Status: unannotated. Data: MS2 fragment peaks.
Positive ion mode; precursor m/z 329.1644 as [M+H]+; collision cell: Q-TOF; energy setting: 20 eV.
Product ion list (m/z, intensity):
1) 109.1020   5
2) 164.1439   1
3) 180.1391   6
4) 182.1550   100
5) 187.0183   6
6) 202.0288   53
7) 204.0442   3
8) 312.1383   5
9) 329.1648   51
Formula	C14H24N4O3S
Groups	amide, sulfonamide, pyrazole
Name	N-(2-cyclohexylethyl)-3-(4-sulfamoyl-1H-pyrazol-1-yl)propanamide
Smiles	NS(=O)(=O)c1cnn(CCC(=O)NCCC2CCCCC2)c1
